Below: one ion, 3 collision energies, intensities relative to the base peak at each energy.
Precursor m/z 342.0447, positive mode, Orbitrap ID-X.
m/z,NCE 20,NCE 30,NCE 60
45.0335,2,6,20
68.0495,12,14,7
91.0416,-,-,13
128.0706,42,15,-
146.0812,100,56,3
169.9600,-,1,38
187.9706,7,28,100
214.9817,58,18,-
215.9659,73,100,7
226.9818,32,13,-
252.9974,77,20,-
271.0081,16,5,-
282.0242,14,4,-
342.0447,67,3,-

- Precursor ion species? [M+H]+
- Can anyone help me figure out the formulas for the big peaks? 282.0242 C11H13BrN3O+, 252.9974 C10H10BrN2O+, 226.9818 C8H8BrN2O+, 214.9817 C7H8BrN2O+, 169.9600 C6H5BrN+, 128.0706 C6H10NO2+, 91.0416 C6H5N+, 68.0495 C4H6N+
- What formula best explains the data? C13H16BrN3O3
- Proposed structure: COCC(=O)NC1CN(C(=O)c2nc(C)ccc2Br)C1
